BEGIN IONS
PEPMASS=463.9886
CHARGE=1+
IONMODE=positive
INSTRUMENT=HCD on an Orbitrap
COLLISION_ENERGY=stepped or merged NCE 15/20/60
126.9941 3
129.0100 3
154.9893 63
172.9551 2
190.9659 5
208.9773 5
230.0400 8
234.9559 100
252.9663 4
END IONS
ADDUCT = [M+H]+
NEUTRAL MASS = 462.9811
FORMULA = C15H9ClF6NO5P
SMILES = O=C(Nc1cc(C(F)(F)F)cc(C(F)(F)F)c1)c1cc(Cl)ccc1OP(=O)(O)O
